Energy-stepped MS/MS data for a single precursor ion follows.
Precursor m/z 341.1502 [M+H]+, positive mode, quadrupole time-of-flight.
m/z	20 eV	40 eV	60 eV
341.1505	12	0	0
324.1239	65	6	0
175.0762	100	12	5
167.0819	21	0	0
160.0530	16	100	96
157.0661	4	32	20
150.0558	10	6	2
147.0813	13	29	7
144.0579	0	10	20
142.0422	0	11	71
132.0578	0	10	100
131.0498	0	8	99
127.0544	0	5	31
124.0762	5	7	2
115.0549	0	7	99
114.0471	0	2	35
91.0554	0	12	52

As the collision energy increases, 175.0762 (C11H11O2+) gives way to 132.0578 (C9H8O+) as the dominant ion.
Fragments	324.1239 C19H18NO4+, 175.0762 C11H11O2+, 167.0819 C8H11N2O2+, 160.0530 C10H8O2+, 157.0661 C11H9O+, 150.0558 C8H8NO2+, 147.0813 C10H11O+, 144.0579 C10H8O+
Formula	C19H20N2O4
Smiles	COc1ccc(C2CC2C(=O)Nc2cc(C(N)=O)ccc2OC)cc1
